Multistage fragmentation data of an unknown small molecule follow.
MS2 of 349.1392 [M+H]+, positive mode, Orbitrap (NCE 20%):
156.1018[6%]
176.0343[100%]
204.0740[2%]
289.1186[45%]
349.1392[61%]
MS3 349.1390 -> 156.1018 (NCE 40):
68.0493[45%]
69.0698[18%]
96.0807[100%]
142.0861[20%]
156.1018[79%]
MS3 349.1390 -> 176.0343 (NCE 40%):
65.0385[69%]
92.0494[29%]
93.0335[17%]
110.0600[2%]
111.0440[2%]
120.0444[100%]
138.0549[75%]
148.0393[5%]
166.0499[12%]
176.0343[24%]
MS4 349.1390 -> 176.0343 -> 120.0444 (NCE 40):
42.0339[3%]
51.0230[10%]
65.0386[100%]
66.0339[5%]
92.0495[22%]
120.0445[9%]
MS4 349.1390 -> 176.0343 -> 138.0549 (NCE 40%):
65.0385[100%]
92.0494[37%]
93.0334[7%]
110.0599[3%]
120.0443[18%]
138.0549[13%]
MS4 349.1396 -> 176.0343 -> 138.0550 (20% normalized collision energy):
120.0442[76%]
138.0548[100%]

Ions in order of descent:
C17H21N2O6+ -(C9H7NO4)-> C8H14NO2+
C17H21N2O6+ -(C8H15NO3)-> C9H6NO3+ -(C2O2)-> C7H6NO+
FORMULA: C17H20N2O6
SMILES: COC(=O)C(O)C1CCN(C(=O)c2cccc3c2oc(=O)n3C)CC1
